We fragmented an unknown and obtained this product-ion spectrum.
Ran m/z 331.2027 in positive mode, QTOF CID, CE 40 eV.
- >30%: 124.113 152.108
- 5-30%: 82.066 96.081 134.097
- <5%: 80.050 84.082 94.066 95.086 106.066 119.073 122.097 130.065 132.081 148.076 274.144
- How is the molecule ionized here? [M+H]+
- Exact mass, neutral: 330.1943
- Which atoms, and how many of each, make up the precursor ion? C19H27N2O3+
- What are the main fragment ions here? 152.108 C9H14NO+, 134.097 C9H12N+, 124.113 C8H14N+, 96.081 C6H10N+, 82.066 C5H8N+
- Assignment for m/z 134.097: C9H12N+
- Product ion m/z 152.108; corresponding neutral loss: C10H13NO2
- Motif-indicating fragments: 84.082 = tetrahydropyridinium (piperidine type)
- What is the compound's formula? C19H26N2O3
- How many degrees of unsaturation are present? 8
- Substructure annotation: ester; amide; methoxy; tertiary amine; benzene ring; piperidine
- SMILES: CCN(C(=O)C1CCN(C2CC2)CC1)c1ccccc1C(=O)OC
